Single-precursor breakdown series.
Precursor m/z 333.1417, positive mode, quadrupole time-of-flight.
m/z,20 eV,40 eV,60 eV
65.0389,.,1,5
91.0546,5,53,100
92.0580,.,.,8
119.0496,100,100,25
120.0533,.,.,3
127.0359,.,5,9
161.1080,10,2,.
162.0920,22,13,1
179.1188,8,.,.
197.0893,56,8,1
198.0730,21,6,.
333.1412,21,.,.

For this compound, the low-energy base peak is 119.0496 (C8H7O+) and the high-energy base peak is 91.0546 (C7H7+).
ADDUCT: [M+H]+
FRAGMENTS: 198.0730 C10H10F2NO+, 197.0893 C10H11F2N2+, 119.0496 C8H7O+, 91.0546 C7H7+
FORMULA: C18H18F2N2O2
SMILES: Cc1cccc(C(=O)NCCNC(=O)Cc2cc(F)ccc2F)c1
NAME: 2-(2,5-difluorophenyl)-N-{2-[(3-methylphenyl)formamido]ethyl}acetamide
